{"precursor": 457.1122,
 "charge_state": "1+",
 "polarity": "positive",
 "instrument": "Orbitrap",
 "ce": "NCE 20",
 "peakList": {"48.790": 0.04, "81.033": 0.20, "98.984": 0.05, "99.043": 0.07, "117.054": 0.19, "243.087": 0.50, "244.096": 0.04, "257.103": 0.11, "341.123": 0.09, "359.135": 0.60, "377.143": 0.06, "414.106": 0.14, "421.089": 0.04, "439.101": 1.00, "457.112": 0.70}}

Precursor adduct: [M+H]+
What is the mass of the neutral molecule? 456.1046
Precursor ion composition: C17H22N4O9P+
Assigned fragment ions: 439.101 C17H20N4O8P+, 421.089 C17H18N4O7P+, 359.135 C17H19N4O5+, 243.087 C12H11N4O2+, 117.054 C5H9O3+, 99.043 C5H7O2+, 98.984 H4O4P+, 81.033 C5H5O+
What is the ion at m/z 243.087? C12H11N4O2+
Annotated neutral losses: H2O (water) to 439.101; H4O2 (two waters) to 421.089; H3O4P (phosphoric acid) to 359.135
Neutral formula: C17H21N4O9P
Calculate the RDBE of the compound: 10
So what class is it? Flavin nucleotides
Natural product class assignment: Alkaloids / Pseudoalkaloids
List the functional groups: alcohol; phosphate; benzene ring; pyrimidine
What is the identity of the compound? flavin mononucleotide
Output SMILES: OC(C(O)COP(=O)(O)O)C(O)Cn1c2nc(=O)[nH]c(=O)c-2nc2cc(C)c(C)cc21
Which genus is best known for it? Homo
